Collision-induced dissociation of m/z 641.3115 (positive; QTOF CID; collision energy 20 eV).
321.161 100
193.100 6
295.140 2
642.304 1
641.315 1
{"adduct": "[2M+H]+", "neutral_mass": "320.1525", "formula": "C20H20N2O2", "fragments": "321.161 C20H21N2O2+; 193.100 C15H13+", "groups": "amide, lactam, benzene ring", "smiles": "O=C1CCC(C(=O)N2CC=C(c3cccc4ccccc34)CC2)N1"}
